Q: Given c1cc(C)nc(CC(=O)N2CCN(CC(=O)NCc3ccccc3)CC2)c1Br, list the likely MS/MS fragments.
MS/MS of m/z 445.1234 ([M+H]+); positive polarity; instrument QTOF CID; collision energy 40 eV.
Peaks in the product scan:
#m/z,intensidad,asignación
99.092,100,C5H11N2+
183.976,45,C7H7BrN+
211.971,66,C8H7BrNO+
234.161,39,C13H20N3O+
255.013,6,C10H12BrN2O+
Ion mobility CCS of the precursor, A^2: 198.5
